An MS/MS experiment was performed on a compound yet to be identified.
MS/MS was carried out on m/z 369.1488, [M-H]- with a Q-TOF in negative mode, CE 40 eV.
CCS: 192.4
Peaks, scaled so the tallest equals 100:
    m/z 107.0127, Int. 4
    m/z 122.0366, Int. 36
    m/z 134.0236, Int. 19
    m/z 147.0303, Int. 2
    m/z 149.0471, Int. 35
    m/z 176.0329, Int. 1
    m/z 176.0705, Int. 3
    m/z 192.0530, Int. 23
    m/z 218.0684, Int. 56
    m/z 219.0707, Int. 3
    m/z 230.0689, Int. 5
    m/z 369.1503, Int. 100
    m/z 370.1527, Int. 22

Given [M-H]-, one obtains M = 369.1488 + 1.0073 = 370.1561 Da.
Taking C18H19FN6O2 from the 83 candidates at 10 ppm (+2.0 ppm error, RDBE 12).
Here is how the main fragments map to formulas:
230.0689 C10H8N5O2-, loss of C8H10FN
218.0684 C9H8N5O2-, loss of C9H10FN
192.0530 C7H6N5O2-, loss of C11H12FN
149.0471 C6H5N4O-, loss of C12H13FN2O
Interpreted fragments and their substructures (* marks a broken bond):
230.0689 *CCC(*)NC(=O)c1nn(C)c2c(=O)[nH]cnc12
218.0684 *CC(*)NC(=O)c1nn(C)c2c(=O)[nH]cnc12
192.0530 *NC(=O)c1nn(C)c2c(=O)[nH]cnc12
149.0471 *c1nn(C)c2c(=O)[nH]cnc12
Structure: CN1CCC(NC(=O)c2nn(C)c3c(=O)[nH]cnc23)C1c1ccc(F)cc1 (C18H19FN6O2).
